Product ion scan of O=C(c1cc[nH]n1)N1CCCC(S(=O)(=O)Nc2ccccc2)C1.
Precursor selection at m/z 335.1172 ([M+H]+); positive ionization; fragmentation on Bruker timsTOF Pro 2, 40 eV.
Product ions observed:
strong (above 30% of base peak): 84.082 [C5H10N+], 95.025 [C4H3N2O+]
medium (5-30%): 178.099 [C9H12N3O+]
weak (below 5%): 93.058 [C6H7N+], 124.052 [C5H6N3O+]
